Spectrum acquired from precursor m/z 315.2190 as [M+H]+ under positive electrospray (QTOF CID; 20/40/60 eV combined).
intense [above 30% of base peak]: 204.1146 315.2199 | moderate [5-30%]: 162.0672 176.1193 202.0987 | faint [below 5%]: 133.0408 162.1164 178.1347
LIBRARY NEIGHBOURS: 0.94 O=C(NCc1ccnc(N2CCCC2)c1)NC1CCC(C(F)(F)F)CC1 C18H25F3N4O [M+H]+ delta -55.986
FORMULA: C18H26N4O
RDBE: 8
GROUPS: urea, pyridine, pyrrolidine
SMILES: O=C(NCc1ccnc(N2CCCC2)c1)NC(C1CC1)C1CC1
